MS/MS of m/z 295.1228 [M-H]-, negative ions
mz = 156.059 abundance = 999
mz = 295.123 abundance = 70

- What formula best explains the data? C13H20N4O2S
- SMILES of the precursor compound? CC(C)(C)c1nsc(NC(=O)NC2C=CC(CO)C2)n1
- Compound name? 3-(3-tert-butyl-1,2,4-thiadiazol-5-yl)-1-[(1S,4R)-4-(hydroxymethyl)cyclopent-2-en-1-yl]urea
- MS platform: Orbitrap ID-X
- Energy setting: 15% (normalized)
